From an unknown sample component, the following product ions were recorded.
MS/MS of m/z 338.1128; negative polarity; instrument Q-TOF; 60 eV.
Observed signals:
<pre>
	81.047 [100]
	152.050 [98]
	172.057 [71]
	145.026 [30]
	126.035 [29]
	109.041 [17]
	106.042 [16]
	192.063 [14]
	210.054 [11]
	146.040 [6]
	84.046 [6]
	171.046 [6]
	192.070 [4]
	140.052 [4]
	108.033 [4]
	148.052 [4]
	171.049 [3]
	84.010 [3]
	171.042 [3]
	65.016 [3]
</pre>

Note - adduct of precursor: [M-H]-. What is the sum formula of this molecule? C16H16F3N3O2. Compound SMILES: Cc1[nH]ncc1C(=O)N1CC(O)CC1c1cccc(C(F)(F)F)c1.
